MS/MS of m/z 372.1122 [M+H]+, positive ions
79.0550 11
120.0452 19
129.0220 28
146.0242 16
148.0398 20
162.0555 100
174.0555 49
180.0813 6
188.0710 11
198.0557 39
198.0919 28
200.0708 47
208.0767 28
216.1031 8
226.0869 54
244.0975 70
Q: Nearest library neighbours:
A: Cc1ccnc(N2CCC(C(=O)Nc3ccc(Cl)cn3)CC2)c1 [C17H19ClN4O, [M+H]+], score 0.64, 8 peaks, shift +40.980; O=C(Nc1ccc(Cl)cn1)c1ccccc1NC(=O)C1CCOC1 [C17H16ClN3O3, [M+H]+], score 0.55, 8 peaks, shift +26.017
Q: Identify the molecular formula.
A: C19H18ClN3O3
Q: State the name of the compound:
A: (1S,2R,4R)-N-{2-[(5-chloropyridin-2-yl)carbamoyl]phenyl}-7-oxabicyclo[2.2.1]heptane-2-carboxamide
Q: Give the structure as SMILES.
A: O=C(Nc1ccc(Cl)cn1)c1ccccc1NC(=O)C1CC2CCC1O2
Q: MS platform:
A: Bruker timsTOF Pro 2
Q: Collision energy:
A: 40 eV
Q: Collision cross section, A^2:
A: 185.1
